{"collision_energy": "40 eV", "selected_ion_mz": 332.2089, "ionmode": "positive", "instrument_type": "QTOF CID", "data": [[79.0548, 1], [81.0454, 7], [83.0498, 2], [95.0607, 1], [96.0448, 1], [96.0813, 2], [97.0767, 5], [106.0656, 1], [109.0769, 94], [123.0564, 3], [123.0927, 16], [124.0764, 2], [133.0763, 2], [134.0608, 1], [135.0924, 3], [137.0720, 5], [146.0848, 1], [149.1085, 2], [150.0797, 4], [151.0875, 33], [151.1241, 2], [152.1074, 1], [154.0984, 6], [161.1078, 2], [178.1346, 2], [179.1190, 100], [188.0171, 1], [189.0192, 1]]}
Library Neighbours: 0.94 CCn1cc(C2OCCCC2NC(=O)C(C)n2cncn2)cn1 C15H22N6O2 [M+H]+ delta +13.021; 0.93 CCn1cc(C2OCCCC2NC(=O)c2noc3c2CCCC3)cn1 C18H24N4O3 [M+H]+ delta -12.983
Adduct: [M+H]+
Neutral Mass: 331.2008
Formula: C17H25N5O2
Fragments: 179.1190 C10H15N2O+, 154.0984 C7H12N3O+, 151.0875 C8H11N2O+, 137.0720 C7H9N2O+, 123.0927 C7H11N2+, 109.0769 C6H9N2+, 97.0767 C5H9N2+, 81.0454 C4H5N2+
Smiles: CCn1cc(C2OCCCC2NC(=O)Cn2nc(C)cc2C)cn1
